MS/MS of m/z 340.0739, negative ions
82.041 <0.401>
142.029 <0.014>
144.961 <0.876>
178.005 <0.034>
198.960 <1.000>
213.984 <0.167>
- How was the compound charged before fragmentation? [M-H]-
- Uncharged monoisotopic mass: 341.0810
- Which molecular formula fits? C14H17Cl2N5O
- What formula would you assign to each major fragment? 213.984 C9H6Cl2NO-, 178.005 C9H5ClNO-, 144.961 C6H3Cl2-, 82.041 C3H4N3-
- SMILES: CC(NC(=O)N(C)Cc1ncnn1C)c1ccc(Cl)c(Cl)c1
- Instrument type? Bruker timsTOF Pro 2
- CE: 40 eV
- Collision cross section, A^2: 178.7
